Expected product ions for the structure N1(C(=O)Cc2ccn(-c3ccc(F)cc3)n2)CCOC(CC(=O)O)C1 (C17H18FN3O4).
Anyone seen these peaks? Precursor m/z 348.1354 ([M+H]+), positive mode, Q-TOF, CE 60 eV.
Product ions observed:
85.030 = 37; 86.061 = 153; 95.030 = 167; 100.077 = 31; 101.040 = 58; 111.093 = 61; 121.046 = 54; 122.041 = 121; 128.051 = 87; 134.041 = 105; 135.049 = 406; 146.041 = 74; 148.057 = 636; 155.062 = 53; 174.060 = 80; 175.068 = 999.
Ion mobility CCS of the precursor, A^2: 183.5
